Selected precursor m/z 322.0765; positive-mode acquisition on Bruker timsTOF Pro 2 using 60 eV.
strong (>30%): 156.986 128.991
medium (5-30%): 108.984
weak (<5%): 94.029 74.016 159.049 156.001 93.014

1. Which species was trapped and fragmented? [M+H]+
2. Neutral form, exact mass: 321.0680
3. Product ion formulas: 156.986 C7H3ClFO+, 128.991 C6H3ClF+, 108.984 C6H2Cl+
4. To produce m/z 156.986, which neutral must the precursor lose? C8H11N3O
5. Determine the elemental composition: C15H13ClFN3O2
6. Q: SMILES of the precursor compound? CN(C)C(=O)c1cc(NC(=O)c2cc(F)cc(Cl)c2)ccn1
